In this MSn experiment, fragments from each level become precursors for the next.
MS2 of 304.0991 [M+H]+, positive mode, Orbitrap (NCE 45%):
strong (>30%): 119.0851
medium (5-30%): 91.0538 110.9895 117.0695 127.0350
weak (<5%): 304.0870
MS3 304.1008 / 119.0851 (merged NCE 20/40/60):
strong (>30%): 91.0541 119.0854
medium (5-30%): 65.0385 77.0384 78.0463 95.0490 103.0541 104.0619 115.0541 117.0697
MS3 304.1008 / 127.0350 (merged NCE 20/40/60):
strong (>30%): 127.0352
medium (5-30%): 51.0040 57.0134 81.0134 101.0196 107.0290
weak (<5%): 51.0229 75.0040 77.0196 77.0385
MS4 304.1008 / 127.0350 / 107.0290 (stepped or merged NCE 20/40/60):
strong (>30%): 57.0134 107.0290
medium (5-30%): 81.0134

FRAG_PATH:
C16H18NO3S+, minus C7H7NO3S gives C9H11+
formula	C16H17NO3S
smiles	Cc1ccc(C(C)NC(=O)COC(=O)c2cccs2)cc1
